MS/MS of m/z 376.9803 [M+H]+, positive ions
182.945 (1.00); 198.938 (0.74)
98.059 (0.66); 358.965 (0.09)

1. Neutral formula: C12H13BrN2O5S
2. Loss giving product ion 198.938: C5H10N2O3S
3. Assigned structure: c1cc(C(=O)O)cc(Br)c1S(=O)(=O)NC1CC(=O)N(C)C1
4. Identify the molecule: 3-bromo-4-[(1-methyl-5-oxopyrrolidin-3-yl)sulfamoyl]benzoic acid
5. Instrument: Bruker timsTOF Pro 2
6. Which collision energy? 40 eV
7. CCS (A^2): 173.7
